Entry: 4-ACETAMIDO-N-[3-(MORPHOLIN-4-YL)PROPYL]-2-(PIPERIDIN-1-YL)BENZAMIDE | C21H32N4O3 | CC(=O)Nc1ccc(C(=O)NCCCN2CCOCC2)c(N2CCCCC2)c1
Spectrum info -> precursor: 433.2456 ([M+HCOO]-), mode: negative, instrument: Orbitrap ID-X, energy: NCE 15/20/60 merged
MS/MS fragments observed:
44.998 : 410
175.123 : 547
217.133 : 399
345.227 : 41
387.238 : 1000 [C21H31N4O3-]
